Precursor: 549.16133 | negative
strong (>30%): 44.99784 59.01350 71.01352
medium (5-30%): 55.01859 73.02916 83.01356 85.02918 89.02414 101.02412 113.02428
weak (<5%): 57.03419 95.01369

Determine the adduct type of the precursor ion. [M+HCOO]-. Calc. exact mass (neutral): 504.1632. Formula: C25H28O11. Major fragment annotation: 101.02412 C4H5O3-; 85.02918 C4H5O2-; 71.01352 C3H3O2-; 59.01350 C2H3O2-; 44.99784 CHO2-. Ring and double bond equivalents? 12. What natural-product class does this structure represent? Shikimates and Phenylpropanoids > Lignans. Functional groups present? alcohol; methoxy; glycoside; benzene ring; furan. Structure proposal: COc1cc(C(O)CCOC2OC(CO)C(O)C(O)C2O)cc2cc(-c3ccc4c(c3)OCO4)oc12. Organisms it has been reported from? Styrax obassis. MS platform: Orbitrap ID-X. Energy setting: 60% (normalized).
